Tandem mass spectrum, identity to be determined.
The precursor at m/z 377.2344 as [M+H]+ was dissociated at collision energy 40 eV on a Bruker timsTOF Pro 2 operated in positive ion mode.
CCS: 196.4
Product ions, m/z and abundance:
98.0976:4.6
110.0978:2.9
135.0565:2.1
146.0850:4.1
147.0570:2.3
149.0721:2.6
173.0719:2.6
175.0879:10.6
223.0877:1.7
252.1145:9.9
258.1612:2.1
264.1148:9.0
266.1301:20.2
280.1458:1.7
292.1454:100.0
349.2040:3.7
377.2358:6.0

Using [M+H]+, the arithmetic 377.2344 - 1.0073 gives 376.2271 Da for M.
10 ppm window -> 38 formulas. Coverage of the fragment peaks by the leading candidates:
C15H30ClFN8 +1.4 ppm, 100%
C23H28N4O +2.2 ppm, 100%
C13H26F2N10O +3.2 ppm, 91%
C18H28F4N4 +5.6 ppm, 89%
C16H25FN10 +6.3 ppm, 89%
Equal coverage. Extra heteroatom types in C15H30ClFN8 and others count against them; C23H28N4O stands (+2.2 ppm, RDBE 12).
Proposed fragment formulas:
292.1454 C18H18N3O+, loss of piperidine (C5H11N)
266.1301 C16H16N3O+, loss of C7H13N
264.1148 C16H14N3O+, loss of C7H15N
252.1145 C15H14N3O+, loss of C8H15N
175.0879 C10H11N2O+, loss of C13H18N2
146.0850 C9H10N2+, loss of C14H19N2O
98.0976 C6H12N+, loss of C17H17N3O
These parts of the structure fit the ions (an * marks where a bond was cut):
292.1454 *C1CCN(c2ccc(C(=O)N3CCc4ccccc43)cn2)C1
175.0879 *C(=O)c1ccc(N2CCC(*)C2)nc1
146.0850 *c1ccc(N2CCC(*)C2)nc1
98.0976 *C(*)N1CCCCC1
Identity: 1-{6-[3-(piperidin-1-yl)pyrrolidin-1-yl]pyridine-3-carbonyl}-2,3-dihydro-1H-indole, C23H28N4O, structure O=C(c1ccc(N2CCC(N3CCCCC3)C2)nc1)N1CCc2ccccc21.
Heads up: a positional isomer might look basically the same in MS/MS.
